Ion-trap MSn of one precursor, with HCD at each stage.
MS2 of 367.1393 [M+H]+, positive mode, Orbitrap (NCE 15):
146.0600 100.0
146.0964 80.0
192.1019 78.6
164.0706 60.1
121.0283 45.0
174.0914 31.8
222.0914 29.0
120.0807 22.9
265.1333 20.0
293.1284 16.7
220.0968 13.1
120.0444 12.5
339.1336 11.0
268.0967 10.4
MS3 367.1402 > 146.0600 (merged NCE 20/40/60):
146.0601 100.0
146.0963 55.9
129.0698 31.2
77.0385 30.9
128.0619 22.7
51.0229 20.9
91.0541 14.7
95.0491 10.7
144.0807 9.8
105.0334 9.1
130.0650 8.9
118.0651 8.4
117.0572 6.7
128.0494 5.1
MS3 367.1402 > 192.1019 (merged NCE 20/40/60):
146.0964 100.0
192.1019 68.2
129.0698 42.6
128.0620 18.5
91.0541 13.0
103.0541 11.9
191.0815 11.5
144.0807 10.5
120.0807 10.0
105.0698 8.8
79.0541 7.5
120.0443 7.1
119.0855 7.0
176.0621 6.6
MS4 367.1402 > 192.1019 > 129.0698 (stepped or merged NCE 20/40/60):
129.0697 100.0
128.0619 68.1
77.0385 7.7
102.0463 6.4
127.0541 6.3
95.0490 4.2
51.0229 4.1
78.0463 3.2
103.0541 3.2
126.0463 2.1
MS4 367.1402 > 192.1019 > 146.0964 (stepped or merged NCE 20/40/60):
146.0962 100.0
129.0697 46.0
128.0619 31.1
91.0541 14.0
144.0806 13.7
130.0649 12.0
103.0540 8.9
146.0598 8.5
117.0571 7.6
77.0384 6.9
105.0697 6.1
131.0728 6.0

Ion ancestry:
C19H19N4O4+ -(C10H11N3O3)-> C9H8NO+
C19H19N4O4+ -(C8H5N3O2)-> C11H14NO2+ -(CH2O2)-> C10H12N+
Write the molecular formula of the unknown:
C19H18N4O4
Report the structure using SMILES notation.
CC(C(=O)NC(Cc1ccccc1)C(=O)O)n1nnc2ccccc2c1=O
